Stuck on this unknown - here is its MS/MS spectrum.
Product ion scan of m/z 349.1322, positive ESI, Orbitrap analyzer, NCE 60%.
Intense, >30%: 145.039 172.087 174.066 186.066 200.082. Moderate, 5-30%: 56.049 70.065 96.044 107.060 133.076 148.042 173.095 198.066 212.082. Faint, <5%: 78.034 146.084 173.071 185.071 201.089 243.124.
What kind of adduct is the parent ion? [M+H]+
Monoisotopic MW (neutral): 348.1256
Q: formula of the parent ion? C16H21N4O3S+
Write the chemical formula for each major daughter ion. 200.082 C11H10N3O+; 186.066 C10H8N3O+; 145.039 C8H5N2O+
Fragment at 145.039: C8H5N2O+
Name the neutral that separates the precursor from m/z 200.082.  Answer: C5H11NO2S
Candidate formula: C16H20N4O3S
How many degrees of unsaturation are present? 9
Which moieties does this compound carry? aniline nitrogen; sulfonamide; pyridine; pyrimidine
Inferred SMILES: C1CC1S(=O)(=O)N(C)CC1CN(c2cc(=O)n3ccccc3n2)C1
